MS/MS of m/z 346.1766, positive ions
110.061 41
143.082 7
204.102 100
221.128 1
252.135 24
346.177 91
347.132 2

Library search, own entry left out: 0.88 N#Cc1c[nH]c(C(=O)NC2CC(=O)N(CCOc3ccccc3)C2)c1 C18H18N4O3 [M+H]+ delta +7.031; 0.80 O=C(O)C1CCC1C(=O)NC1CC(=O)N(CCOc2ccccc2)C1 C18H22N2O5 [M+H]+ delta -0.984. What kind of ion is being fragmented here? [M+H]+. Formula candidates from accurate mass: C18H23N3O4 (+1.4 ppm), C19H24FN3S (+5.3 ppm), C9H22F3N9S (+6.4 ppm), C13H29FNO6P (-6.7 ppm), C14H29ClFNO5 (-7.3 ppm); 48 CHNOPSFCl formulas within 10 ppm. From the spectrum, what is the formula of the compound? C18H23N3O4. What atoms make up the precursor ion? C18H24N3O4+. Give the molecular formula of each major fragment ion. 252.135 C12H18N3O3+, 204.102 C12H14NO2+, 110.061 C6H8NO+. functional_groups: amide, lactam, benzene ring. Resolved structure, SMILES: CC1(C(=O)NC2CC(=O)N(CCOc3ccccc3)C2)CCNC1=O. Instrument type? Bruker timsTOF Pro 2. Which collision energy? 20 eV. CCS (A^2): 183.9.
